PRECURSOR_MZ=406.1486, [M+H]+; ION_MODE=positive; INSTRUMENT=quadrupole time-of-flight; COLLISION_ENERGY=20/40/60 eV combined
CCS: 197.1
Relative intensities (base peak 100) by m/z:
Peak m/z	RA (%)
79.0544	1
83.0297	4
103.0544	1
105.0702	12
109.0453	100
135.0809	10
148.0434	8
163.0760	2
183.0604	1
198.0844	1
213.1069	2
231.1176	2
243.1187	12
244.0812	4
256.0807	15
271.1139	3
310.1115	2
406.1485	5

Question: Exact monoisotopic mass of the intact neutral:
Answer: 405.1410
Question: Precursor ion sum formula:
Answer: C21H25FNO4S+
Question: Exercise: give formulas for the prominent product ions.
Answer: 256.0807 C12H15FNO2S+, 244.0812 C11H15FNO2S+, 148.0434 C5H10NO2S+, 135.0809 C9H11O+, 109.0453 C7H6F+, 105.0702 C8H9+
Question: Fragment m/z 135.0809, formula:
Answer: C9H11O+
Question: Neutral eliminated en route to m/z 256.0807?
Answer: C9H10O2
Question: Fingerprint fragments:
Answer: 109.0453 = fluorobenzyl
Question: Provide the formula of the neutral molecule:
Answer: C21H24FNO4S
Question: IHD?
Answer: 10
Question: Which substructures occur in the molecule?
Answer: amide; benzene ring; aryl fluoride
Question: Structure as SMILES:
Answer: Cc1cccc(OCC(=O)N(Cc2ccccc2F)C2CCS(=O)(=O)C2)c1C
